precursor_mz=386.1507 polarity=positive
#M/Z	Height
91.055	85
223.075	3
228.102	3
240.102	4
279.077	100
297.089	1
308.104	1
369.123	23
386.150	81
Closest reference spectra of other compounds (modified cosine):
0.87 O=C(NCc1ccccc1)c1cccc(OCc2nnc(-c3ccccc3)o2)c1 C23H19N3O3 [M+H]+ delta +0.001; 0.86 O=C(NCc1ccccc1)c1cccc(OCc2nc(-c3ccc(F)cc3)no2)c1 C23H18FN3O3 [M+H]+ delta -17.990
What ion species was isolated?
[M+H]+
Formula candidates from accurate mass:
C23H19N3O3 (+2.0 ppm), C19H15N9O (+9.0 ppm), C11H16F5N9O (+9.4 ppm); 106 CHNOPSFCl formulas within 10 ppm
Q: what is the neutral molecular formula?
C23H19N3O3
Write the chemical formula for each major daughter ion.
369.123 C23H17N2O3+; 279.077 C16H11N2O3+; 240.102 C15H14NO2+; 228.102 C14H14NO2+; 91.055 C7H7+
RDB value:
16
List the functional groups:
amide, nitrile, benzene ring
Structure, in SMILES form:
N#Cc1ccccc1NC(=O)COc1cccc(C(=O)NCc2ccccc2)c1
Compound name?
N-benzyl-3-{[(2-cyanophenyl)carbamoyl]methoxy}benzamide
Which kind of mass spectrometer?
Bruker timsTOF Pro 2
Which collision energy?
20 eV
CCS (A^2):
196.4
